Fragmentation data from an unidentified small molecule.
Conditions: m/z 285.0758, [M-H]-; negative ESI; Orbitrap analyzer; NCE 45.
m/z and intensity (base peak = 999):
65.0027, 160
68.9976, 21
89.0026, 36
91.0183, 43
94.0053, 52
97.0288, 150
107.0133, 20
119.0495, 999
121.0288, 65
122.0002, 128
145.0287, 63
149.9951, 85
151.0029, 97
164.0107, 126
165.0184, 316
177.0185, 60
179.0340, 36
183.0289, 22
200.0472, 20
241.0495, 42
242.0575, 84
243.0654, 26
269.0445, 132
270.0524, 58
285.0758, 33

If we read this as [M-H]-, the neutral should be 285.0758 + 1.0073 = 286.0831 Da.
Formula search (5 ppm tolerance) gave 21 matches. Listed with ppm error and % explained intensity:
C10H15N4O4P -0.1 ppm, 93%
C9H11FN6O4 +1.7 ppm, 92%
C14H16F2O2S -2.9 ppm, 99%
C16H14O5 -3.7 ppm, 100%
C7H16FN4O5P -4.0 ppm, 91%
Top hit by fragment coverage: C16H14O5 [-3.7 ppm, RDBE 10]
Main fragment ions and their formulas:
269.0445 C15H9O5-, loss of CH4
165.0184 C8H5O4-, loss of C8H8O
122.0002 C6H2O3-, loss of C10H11O2
119.0495 C8H7O-, loss of C8H6O4
97.0288 C5H5O2-, loss of C11H8O3
Substructures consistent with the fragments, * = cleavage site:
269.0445 *Oc1cc(O)cc(O)c1C(=O)C=Cc1ccc(O)cc1
165.0184 *C(=O)c1c(O)cc(O)cc1OC
122.0002 *Oc1cc(O)cc(O)c1*
119.0495 *C=Cc1ccc(O)cc1
Output: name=Helichrysetin; formula=C16H14O5; smiles=COc1cc(O)cc(O)c1C(=O)C=Cc1ccc(O)cc1
Biosynthesis-based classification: Shikimates and Phenylpropanoids / Flavonoids / Chalcones
